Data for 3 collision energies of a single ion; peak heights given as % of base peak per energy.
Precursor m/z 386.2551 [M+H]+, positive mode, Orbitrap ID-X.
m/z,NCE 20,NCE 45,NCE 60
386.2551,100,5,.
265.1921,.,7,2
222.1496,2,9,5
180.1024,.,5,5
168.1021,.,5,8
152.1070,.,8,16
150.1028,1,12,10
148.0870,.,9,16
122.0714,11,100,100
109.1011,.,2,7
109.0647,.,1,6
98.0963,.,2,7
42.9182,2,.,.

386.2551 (C21H32N5O2+) rules the low-energy spectrum, and 122.0714 (C6H8N3+) rules the high-energy one.
{"fragments": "152.1070 C9H14NO+; 150.1028 C8H12N3+; 148.0870 C8H10N3+; 122.0714 C6H8N3+", "formula": "C21H31N5O2", "class": "Diazinanes / Piperazines", "smiles": "O=C1CC2(CCCC2)CC(=O)N1CCCCN1CCN(c2ncccn2)CC1", "name": "buspirone"}
